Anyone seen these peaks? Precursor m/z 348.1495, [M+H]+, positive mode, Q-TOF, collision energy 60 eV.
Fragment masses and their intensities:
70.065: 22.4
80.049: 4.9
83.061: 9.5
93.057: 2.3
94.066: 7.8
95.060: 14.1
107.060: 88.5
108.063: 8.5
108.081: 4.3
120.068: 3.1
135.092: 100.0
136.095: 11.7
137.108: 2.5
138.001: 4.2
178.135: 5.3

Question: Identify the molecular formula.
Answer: C16H21N5O2S
Question: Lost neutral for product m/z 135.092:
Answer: C8H11N3O2S
Question: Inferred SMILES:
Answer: Cn1cc(C2CCN(CC(=O)Nc3sccc3C(N)=O)CC2)cn1
